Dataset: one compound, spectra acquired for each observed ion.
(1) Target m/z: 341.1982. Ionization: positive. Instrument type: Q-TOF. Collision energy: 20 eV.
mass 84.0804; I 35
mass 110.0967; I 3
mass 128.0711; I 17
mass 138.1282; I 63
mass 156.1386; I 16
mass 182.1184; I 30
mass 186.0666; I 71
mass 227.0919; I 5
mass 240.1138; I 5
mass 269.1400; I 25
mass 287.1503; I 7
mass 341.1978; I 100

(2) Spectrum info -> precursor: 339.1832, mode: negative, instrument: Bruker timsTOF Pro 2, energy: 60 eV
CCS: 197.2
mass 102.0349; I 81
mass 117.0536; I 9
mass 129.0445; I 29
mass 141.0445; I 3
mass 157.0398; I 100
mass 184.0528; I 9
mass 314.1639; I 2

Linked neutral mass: 340.1909 from 341.1982 as [M+H]+, 340.1905 from 339.1832 as [M-H]-
What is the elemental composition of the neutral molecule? C19H24N4O2
Which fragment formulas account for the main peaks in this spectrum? from the [M+H]+ precursor, 269.1400 C15H17N4O+, 186.0666 C10H8N3O+, 182.1184 C10H16NO2+, 138.1282 C9H16N+, 84.0804 C5H10N+
Give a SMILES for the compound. O=C(Nc1cnn(-c2ccccc2)c1)N1CCC(OC2CCC2)CC1
